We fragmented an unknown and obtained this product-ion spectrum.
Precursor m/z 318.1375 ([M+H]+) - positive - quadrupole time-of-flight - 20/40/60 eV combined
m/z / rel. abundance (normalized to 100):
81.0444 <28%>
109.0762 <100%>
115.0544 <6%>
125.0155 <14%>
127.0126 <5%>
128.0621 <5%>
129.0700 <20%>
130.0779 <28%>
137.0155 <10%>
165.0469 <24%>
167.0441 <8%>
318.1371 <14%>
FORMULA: C17H20ClN3O
SMILES: CCn1ccc(CNC(=O)C2(c3cccc(Cl)c3)CCC2)n1
NAME: 1-(3-chlorophenyl)-N-[(1-ethyl-1H-pyrazol-3-yl)methyl]cyclobutane-1-carboxamide
